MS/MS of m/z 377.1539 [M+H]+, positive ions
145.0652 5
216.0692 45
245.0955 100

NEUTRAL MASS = 376.1457
CANDIDATE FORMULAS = C19H24N2O4S (+2.5 ppm), C14H25ClN6O2S (+4.8 ppm), C25H19F3 (+7.3 ppm); 107 CHNOPSFCl formulas within 10 ppm
FORMULA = C19H24N2O4S
SMILES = c1cccc2c(C)c(CNC(=O)N3CCCC4(CCS(=O)(=O)C4)C3)oc12
INSTRUMENT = Bruker timsTOF Pro 2
COLLISION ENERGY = 20 eV
CCS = 263.8
